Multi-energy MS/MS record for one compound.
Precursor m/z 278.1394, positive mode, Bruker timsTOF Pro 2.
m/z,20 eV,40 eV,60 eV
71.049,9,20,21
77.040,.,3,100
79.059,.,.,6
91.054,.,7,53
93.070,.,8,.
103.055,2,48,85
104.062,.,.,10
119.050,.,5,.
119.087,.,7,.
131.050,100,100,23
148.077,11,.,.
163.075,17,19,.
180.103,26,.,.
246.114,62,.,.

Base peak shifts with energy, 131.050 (C9H7O+) first, then 77.040 (C6H5+) at the top of the ramp.
Question: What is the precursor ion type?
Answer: [M+H]+
Question: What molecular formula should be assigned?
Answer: C15H19NO4
Question: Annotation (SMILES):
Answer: COC(=O)c1ccc(CCNC(=O)C2CCCO2)cc1
Question: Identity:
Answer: methyl 4-{2-[(oxolan-2-yl)formamido]ethyl}benzoate
